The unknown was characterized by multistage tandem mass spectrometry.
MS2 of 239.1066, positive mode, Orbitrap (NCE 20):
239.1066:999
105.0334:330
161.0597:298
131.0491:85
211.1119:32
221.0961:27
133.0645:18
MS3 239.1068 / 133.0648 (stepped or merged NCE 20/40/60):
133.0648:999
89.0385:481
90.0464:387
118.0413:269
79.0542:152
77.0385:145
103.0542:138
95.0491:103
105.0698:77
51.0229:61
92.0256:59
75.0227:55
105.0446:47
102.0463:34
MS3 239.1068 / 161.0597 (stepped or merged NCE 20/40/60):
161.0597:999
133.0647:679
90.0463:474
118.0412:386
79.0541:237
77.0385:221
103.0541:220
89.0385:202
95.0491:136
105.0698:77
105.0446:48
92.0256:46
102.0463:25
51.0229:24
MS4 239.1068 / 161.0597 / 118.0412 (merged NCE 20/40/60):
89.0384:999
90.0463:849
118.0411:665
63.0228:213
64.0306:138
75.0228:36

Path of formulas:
C16H15O2+, minus C7H6O gives C9H9O+
C16H15O2+, minus C6H6 gives C10H9O2+, minus C2H3O gives C8H6O+
PRECURSOR_TYPE:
[M+H]+
Give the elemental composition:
C16H14O2
Can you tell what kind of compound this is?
Phenylpropanoids and polyketides / Linear 1,3-diarylpropanoids
What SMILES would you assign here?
COc1ccc(C=CC(=O)c2ccccc2)cc1
Which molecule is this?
4-Methoxychalcone
Where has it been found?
Ficus lyrata
